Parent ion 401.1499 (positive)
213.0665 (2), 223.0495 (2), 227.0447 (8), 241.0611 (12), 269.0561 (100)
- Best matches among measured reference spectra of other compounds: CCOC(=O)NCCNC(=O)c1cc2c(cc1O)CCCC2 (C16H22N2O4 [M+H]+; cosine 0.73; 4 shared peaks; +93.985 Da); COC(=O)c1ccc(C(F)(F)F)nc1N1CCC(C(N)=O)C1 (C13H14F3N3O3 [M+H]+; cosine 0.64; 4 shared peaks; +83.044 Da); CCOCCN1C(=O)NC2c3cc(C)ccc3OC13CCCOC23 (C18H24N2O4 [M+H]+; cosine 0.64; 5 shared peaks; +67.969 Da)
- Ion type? [M+H]+
- Formula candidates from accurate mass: C24H20N2O4 (+0.8 ppm), C15H28O10S (+5.8 ppm), C13H25F5N2O4S (-7.2 ppm); 153 CHNOPSFCl formulas within 10 ppm
- Formula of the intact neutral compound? C24H20N2O4
- Precursor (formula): C24H21N2O4+
- Annotation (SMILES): O=C1C2C3C=CC(C3)C2C(=O)N1c1cccc(N2C(=O)C3C4C=CC(C4)C3C2=O)c1
- Instrument: Bruker timsTOF Pro 2
- Energy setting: 40 eV
- Collision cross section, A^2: 192.8
